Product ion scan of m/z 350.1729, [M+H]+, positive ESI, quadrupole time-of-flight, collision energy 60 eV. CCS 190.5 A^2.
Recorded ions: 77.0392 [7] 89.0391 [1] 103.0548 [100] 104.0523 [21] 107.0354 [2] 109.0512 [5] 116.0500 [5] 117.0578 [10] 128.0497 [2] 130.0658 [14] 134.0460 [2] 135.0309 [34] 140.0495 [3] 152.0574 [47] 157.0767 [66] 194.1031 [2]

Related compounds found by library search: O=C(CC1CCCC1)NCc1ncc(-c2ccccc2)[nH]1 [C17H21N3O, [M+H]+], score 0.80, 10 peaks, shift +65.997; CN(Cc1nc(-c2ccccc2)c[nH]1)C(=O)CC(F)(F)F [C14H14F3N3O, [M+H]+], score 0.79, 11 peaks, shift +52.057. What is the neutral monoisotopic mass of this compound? 349.1651. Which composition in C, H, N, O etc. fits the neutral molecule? C18H19N7O. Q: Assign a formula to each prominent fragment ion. 157.0767 C10H9N2+; 152.0574 C5H6N5O+; 140.0495 C10H6N+; 135.0309 C5H3N4O+; 109.0512 C4H5N4+; 77.0392 C6H5+. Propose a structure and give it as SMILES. CC(C)n1cc(C#N)c(NC(=O)NCc2ncc(-c3ccccc3)[nH]2)n1. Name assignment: 3-[4-cyano-1-(propan-2-yl)-1H-pyrazol-3-yl]-1-[(5-phenyl-1H-imidazol-2-yl)methyl]urea.
